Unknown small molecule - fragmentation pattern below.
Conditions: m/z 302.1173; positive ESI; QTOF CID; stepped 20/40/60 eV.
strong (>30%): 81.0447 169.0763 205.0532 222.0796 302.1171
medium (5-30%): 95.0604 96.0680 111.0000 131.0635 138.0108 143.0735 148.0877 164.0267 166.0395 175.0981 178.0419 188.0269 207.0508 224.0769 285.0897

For [M+H]+ the neutral molecule weighs 302.1173 - 1.0073 = 301.1100.
Considering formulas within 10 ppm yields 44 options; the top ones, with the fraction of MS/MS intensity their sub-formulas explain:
C10H13F2N7O2 +0.5 ppm, 89%
C11H17FN5O2P -1.2 ppm, 73%
C15H16ClN5 +2.0 ppm, 89%
C13H12FN7O +4.3 ppm, 89%
C10H16FN7OS -6.9 ppm, 71%
Tie-break: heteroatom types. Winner C15H16ClN5 (+2.0 ppm, RDBE 10); runner-up C10H13F2N7O2 needs more element kinds.
Consistent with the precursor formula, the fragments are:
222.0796 C11H13ClN3+, loss of C4H4N2
205.0532 C11H10ClN2+, loss of C4H7N3
169.0763 C11H9N2+, loss of C4H8ClN3
166.0395 C10H4N3+, loss of C5H13ClN2
96.0680 C5H8N2+, loss of C10H9ClN3
95.0604 C5H7N2+, loss of C10H10ClN3
81.0447 C4H5N2+, loss of C11H12ClN3
Fragment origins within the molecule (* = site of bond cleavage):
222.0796 *Nc1cnn(-c2ccccc2Cl)c1CC
205.0532 *c1cnn(-c2ccccc2Cl)c1CC
169.0763 *c1ccccc1-n1ncc(*)c1CC
96.0680 *c1cnn(*)c1CC
Formula C15H16ClN5 - structure c1n[nH]cc1CNc1cnn(-c2ccccc2Cl)c1CC.
